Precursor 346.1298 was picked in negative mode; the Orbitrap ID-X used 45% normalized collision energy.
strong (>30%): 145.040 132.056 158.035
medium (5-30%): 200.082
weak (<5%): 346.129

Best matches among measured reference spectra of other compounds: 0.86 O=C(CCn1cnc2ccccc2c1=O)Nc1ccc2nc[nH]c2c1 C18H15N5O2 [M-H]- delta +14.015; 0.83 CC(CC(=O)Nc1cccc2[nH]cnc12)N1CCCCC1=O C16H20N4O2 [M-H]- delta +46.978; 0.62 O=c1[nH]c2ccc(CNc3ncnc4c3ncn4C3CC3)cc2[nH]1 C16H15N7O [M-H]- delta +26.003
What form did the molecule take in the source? [M-H]-
Deduce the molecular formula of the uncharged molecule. C19H17N5O2
In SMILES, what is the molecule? c12ccccc1ncn(C(CC)C(=O)Nc1nc3ccccc3[nH]1)c2=O
Identify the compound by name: N-(1H-benzimidazol-2-yl)-2-(4-oxoquinazolin-3(4H)-yl)butanamide
